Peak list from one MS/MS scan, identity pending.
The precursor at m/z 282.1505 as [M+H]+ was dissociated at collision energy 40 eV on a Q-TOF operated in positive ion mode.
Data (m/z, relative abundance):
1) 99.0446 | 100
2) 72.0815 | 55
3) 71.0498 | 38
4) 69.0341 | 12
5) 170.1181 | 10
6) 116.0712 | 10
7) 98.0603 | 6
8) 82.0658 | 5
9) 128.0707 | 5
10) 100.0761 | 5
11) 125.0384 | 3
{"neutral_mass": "281.1427", "precursor_ion": "C15H21FNO3+", "fragments": "170.1181 C9H16NO2+, 99.0446 C5H7O2+, 72.0815 C4H10N+, 71.0498 C4H7O+, 69.0341 C4H5O+", "formula": "C15H20FNO3", "rdbe": "6", "groups": "amide, benzene ring, aryl fluoride", "name": "N-[2-(2-fluorophenoxy)butyl]oxolane-3-carboxamide", "smiles": "O(c1ccccc1F)C(CC)CNC(=O)C1CCOC1"}
